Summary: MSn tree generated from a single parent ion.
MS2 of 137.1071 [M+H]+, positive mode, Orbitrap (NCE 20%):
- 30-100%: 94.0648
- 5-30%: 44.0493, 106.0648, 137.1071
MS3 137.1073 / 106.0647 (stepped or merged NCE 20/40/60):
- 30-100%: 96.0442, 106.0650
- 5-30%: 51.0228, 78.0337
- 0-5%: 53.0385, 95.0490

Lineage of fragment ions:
C8H13N2+, minus CH5N gives C7H8N+
Formula: C8H12N2
Np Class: Alkaloids; Nicotinic acid alkaloids
Smiles: CNCCc1ccccn1
Name: betahistine
